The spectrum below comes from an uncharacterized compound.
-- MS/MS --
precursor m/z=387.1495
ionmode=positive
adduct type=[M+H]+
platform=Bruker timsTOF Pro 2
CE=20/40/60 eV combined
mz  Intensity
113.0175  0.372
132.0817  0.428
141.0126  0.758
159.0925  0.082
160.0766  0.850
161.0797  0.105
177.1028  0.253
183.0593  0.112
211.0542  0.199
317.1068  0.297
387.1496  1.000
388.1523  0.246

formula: C19H22N4O3S
smiles: CC(C)C(=O)Nc1nc(CC(=O)NCCN2C(=O)Cc3ccccc32)cs1
name: 2-methyl-N-[4-({[2-(2-oxo-2,3-dihydro-1H-indol-1-yl)ethyl]carbamoyl}methyl)-1,3-thiazol-2-yl]propanamide
